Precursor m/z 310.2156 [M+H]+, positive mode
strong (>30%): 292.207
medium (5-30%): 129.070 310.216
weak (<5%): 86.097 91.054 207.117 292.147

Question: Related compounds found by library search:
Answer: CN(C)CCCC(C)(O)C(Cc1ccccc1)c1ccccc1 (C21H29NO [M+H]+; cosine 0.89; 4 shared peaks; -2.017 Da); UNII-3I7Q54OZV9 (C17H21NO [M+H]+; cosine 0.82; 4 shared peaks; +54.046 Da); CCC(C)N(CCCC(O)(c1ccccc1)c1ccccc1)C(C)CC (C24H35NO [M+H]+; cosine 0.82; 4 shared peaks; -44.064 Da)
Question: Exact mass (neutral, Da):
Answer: 309.2093
Question: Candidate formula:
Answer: C21H27NO
Question: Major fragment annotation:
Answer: 292.207 C21H26N+, 129.070 C10H9+, 91.054 C7H7+
Question: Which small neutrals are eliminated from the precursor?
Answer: H2O (water) to 292.207
Question: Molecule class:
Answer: Benzene and substituted derivatives / Diphenylmethanes
Question: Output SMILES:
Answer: OC(CCCN1CCCCC1)(c1ccccc1)c1ccccc1
Question: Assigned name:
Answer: Diphenidol
Question: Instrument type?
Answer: Orbitrap ID-X
Question: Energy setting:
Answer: NCE 20%
